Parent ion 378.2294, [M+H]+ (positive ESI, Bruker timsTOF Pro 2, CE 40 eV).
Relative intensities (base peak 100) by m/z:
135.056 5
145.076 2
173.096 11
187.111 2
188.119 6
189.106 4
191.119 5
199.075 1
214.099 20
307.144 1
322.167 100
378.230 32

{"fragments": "322.167 C18H20N5O+; 214.099 C12H12N3O+; 191.119 C11H15N2O+; 188.119 C11H14N3+; 135.056 C7H7N2O+", "formula": "C22H27N5O", "rdbe": "12", "smiles": "CCC(C)n1ncc(C(=O)Nc2ccc3nc(N(C)C)ccc3c2)c1C1CC1"}
